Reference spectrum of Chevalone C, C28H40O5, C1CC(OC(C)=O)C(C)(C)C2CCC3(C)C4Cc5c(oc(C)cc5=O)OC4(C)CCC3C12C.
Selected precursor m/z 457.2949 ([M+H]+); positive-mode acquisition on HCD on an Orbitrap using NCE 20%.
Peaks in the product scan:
Product m/z,abundance,label
139.039,0.39,C7H7O3+
149.132,0.03,C11H17+
163.148,0.03,C12H19+
203.180,0.03,C15H23+
207.102,0.08,C12H15O3+
257.227,0.03,C19H29+
259.242,1.00,C19H31+
397.274,0.64,C26H37O3+
457.295,0.31,C28H41O5+
